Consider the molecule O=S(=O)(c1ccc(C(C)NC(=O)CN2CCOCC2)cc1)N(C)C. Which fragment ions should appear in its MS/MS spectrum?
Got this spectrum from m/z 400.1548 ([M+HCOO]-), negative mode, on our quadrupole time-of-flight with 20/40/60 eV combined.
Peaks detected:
182.0279 | 3 C8H8NO2S-
184.0430 | 4 C8H10NO2S-
247.1084 | 41
295.0750 | 6 C13H15N2O4S-
324.1378 | 5 C15H22N3O3S-
354.1494 | 100 C16H24N3O4S-
